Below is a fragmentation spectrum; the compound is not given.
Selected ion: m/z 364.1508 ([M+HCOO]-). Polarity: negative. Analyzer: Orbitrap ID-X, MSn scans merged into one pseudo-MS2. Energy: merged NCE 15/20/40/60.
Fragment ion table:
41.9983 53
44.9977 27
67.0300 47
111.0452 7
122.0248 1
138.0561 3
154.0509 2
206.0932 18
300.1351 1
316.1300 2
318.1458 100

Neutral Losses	CH2O2 (formic acid from the adduct) to 318.1458
Diagnostic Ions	41.9983 = cyanate
Formula	C16H21N3O4
Rdbe	8
Groups	amide, alcohol, methoxy, furan, imidazole
Smiles	COCc1ccc(C(=O)NC2CC(Cn3ccnc3)CC2O)o1
